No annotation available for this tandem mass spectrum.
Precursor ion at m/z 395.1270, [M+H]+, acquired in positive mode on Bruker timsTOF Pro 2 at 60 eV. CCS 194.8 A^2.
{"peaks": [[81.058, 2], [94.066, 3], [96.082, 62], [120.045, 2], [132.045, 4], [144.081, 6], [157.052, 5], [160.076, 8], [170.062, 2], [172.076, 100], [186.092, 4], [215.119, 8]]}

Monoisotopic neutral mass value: 394.1197
Looking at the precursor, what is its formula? C21H20ClN4O2+
Major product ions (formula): 172.076 C11H10NO+, 160.076 C10H10NO+, 96.082 C6H10N+
m/z 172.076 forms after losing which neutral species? C10H10ClN3O
Chemical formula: C21H19ClN4O2
Present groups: tertiary amine, benzene ring, piperidine, pyrimidine, aryl chloride
Inferred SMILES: O=c1[nH]c(CN2CCC(c3nc4ccccc4o3)CC2)nc2ccc(Cl)cc12
